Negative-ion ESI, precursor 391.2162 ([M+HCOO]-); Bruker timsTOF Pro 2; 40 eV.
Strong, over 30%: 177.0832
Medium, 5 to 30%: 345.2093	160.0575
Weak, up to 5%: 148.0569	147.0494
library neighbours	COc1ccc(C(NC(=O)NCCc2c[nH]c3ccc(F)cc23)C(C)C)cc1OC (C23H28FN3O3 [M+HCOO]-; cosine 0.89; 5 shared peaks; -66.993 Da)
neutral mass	346.2169
formula	C19H27FN4O
groups	tertiary amine; urea; benzene ring; indole; piperidine; aryl fluoride
smiles	CCCN1CCC(NC(=O)NCCc2c[nH]c3ccc(F)cc23)CC1
